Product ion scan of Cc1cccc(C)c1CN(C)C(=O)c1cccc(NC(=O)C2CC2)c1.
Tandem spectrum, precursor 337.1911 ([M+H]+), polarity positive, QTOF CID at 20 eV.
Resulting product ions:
+++ (over 30%): 119.086, 188.071, 337.192
++ (5 to 30%): 231.114
+ (up to 5%): 201.103, 219.114
